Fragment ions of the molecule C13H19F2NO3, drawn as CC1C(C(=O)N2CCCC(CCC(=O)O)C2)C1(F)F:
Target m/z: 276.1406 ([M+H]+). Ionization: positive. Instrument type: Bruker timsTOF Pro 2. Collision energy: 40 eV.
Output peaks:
71.030 3
81.071 3
95.086 3
96.082 74
99.025 4
112.113 2
119.031 8
140.108 100
158.118 5
168.119 2
